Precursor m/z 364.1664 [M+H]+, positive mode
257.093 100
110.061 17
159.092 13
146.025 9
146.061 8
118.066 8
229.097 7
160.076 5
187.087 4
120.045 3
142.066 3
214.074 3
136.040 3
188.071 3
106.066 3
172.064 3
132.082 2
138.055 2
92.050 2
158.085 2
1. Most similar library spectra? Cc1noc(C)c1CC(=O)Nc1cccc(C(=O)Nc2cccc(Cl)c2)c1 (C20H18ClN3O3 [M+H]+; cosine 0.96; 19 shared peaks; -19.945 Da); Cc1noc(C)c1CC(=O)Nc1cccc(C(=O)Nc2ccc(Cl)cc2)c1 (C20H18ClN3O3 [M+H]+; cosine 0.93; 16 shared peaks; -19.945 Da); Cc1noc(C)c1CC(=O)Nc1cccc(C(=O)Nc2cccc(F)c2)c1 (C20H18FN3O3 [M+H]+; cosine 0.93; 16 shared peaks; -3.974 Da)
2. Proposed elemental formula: C21H21N3O3
3. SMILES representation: Cc1cccc(NC(=O)c2cccc(NC(=O)Cc3c(C)noc3C)c2)c1
4. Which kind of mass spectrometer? Bruker timsTOF Pro 2
5. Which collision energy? 40 eV
6. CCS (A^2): 191.3
